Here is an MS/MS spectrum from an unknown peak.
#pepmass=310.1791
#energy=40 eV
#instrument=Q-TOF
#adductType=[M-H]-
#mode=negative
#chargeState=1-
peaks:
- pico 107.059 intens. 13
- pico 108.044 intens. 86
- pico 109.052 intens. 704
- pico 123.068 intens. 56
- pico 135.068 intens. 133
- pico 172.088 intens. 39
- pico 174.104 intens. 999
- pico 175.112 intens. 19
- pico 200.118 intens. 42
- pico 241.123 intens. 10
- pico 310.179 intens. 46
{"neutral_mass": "311.1858", "fragments": "174.104 C10H12N3-, 135.068 C6H7N4-, 123.068 C5H7N4-, 109.052 C4H5N4-, 108.044 C4H4N4-", "formula": "C16H21N7", "groups": "aniline nitrogen, piperazine, pyrimidine", "smiles": "C1CCc2nc(C3CC3)nc(N3CCN(c4nc[nH]n4)CC3)c21"}
